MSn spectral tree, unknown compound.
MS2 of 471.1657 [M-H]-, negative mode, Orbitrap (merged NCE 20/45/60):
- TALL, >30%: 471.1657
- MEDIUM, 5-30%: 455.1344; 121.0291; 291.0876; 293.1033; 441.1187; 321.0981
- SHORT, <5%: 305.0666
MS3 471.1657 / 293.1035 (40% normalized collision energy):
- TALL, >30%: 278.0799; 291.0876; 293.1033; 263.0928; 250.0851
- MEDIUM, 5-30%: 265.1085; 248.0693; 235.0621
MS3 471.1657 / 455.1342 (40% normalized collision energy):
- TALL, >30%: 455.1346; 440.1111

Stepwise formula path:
C26H23N4O5-, minus C10H10O3 gives C16H13N4O2-
C26H23N4O5-, minus CH4 gives C25H19N4O5-
{"formula": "C26H24N4O5", "class": "Benzenoids > Benzene and substituted derivatives > Anilides", "smiles": "CNc1nc(-c2cccc(NC(=O)c3ccc(C(=O)OC)cc3)c2)c2cc(OC)c(OC)cc2n1", "name": "Lotamilast"}
